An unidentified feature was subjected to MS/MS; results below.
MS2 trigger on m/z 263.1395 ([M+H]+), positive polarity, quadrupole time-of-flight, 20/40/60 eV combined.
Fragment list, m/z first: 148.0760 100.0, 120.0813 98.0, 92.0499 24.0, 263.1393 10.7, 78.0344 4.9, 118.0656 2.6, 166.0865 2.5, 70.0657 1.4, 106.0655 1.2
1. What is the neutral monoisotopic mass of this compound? 262.1317
2. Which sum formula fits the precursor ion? C14H19N2O3+
3. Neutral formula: C14H18N2O3
4. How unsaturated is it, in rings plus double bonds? 7
5. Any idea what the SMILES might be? O=C(O)C1CCCN1C(=O)CCCc1ccccn1
